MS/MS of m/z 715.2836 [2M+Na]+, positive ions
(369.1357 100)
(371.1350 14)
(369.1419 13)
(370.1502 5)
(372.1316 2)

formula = C17H22N4O2S
fragments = 369.1357 C17H22N4NaO2S+
instrument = Bruker timsTOF Pro 2
collision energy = 40 eV
ccs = 257.7
